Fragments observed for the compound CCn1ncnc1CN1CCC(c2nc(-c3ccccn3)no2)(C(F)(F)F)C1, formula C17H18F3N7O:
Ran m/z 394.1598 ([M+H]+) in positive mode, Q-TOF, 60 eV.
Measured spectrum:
>30%: 150.053 [C6H7F3N+] 78.034 132.056 [C7H6N3+]
5-30%: 130.047 [C6H6F2N+] 80.050 103.036 [C5H5F2+]
<5%: 81.058 83.030 110.041 148.038 146.036 [C7H4N3O+]
Ion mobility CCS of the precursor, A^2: 181.8
